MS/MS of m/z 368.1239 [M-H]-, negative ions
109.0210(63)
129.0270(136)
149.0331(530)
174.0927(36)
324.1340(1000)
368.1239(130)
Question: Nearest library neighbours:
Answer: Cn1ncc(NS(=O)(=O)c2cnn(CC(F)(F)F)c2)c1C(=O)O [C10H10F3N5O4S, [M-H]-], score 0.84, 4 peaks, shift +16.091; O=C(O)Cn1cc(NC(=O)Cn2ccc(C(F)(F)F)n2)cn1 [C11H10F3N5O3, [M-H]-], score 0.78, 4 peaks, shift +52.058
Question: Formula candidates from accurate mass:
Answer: C17H18F3N3O3 (+3.1 ppm), C15H15F4N7 (-3.6 ppm), C19H25ClFNOS (-4.8 ppm); 93 CHNOPSFCl formulas within 10 ppm
Question: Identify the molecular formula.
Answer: C17H18F3N3O3
Question: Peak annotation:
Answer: 324.1340 C16H17F3N3O-, 149.0331 C5H4F3N2-, 129.0270 C5H3F2N2-
Question: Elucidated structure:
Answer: Cc1cn(C(C)(C)C(=O)Nc2cccc(CC(=O)O)c2)nc1C(F)(F)F
Question: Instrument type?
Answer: Bruker timsTOF Pro 2
Question: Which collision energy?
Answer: 20/40/60 eV combined
Question: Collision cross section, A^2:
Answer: 189.3
